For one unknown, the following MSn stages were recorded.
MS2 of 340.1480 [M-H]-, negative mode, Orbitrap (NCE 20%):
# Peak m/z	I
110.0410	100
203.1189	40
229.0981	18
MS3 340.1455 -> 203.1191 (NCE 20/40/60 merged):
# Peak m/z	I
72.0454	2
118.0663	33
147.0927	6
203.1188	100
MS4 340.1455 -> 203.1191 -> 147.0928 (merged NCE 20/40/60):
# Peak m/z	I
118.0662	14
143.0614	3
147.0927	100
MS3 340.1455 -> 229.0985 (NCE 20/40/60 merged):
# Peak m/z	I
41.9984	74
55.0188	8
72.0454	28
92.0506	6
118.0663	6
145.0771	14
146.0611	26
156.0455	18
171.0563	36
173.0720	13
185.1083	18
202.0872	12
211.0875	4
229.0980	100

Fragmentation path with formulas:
C19H19FN3O2- -(C7H4FNO)-> C12H15N2O- -(C3H4O)-> C9H11N2-
C19H19FN3O2- -(C6H6FN)-> C13H13N2O2-
formula	C19H20FN3O2
smiles	O=C(CC)N1CCc2ccc(NC(=O)Nc3ccccc3F)cc2C1
